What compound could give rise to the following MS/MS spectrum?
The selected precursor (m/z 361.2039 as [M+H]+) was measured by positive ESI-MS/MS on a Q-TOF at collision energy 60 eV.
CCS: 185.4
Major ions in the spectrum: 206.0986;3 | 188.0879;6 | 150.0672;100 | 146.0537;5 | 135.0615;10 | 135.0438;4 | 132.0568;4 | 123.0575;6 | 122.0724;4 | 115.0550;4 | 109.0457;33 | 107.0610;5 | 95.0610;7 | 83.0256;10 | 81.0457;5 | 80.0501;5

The [M+H]+ assignment implies a neutral mass of 361.2039 - 1.0073 = 360.1966 Da.
Even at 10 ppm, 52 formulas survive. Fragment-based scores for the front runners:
C19H25FN4O2 +1.3 ppm, 100%
C16H26F2N4O3 -1.9 ppm, 92%
C12H22F2N10O +5.6 ppm, 89%
C16H29FN4O2S -8.1 ppm, 89%
Selected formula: C19H25FN4O2 (error +1.3 ppm, RDBE 9).
Interpretation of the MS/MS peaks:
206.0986 C12H13FNO+, loss of C7H13N3O
188.0879 C12H11FN+, loss of C7H15N3O2
146.0537 C10H7F+, loss of C9H19N4O2
135.0615 C9H8F+, loss of C10H18N4O2
109.0457 C7H6F+, loss of C12H20N4O2; fluorobenzyl
ID: COCCc1cc(NC(=O)N2CCCC2Cc2cccc(F)c2)n(C)n1  FORMULA: C19H25FN4O2
